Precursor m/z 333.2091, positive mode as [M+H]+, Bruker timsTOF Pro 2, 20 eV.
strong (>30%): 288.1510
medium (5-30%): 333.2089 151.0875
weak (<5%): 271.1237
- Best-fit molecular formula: C18H25FN4O
- Major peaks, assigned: 288.1510 C16H19FN3O+, 151.0875 C8H11N2O+
- Annotated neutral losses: C2H7N (dimethylamine or ethylamine) to 288.1510
- Resolved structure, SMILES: CN(C)C(CNC(=O)c1cc(C(C)(C)C)n[nH]1)c1cccc(F)c1
